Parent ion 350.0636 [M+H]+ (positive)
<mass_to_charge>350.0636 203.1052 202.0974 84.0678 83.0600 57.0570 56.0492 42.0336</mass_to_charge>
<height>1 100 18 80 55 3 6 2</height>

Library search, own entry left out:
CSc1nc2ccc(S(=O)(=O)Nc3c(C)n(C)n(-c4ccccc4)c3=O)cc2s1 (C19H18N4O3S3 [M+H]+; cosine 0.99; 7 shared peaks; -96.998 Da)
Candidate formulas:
C11H18ClF2NO5S (+0.3 ppm), C12H16FN3O4S2 (-0.9 ppm), C15H15N3O3S2 (+2.4 ppm), C10H7F4N7O3 (+4.8 ppm); 56 CHNOPSFCl formulas within 5 ppm
What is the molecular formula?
C15H15N3O3S2
Molecular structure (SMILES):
Cc1c(NS(=O)(=O)c2cccs2)c(=O)n(-c2ccccc2)n1C
Which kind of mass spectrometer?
Orbitrap ID-X
CE:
30% (normalized)
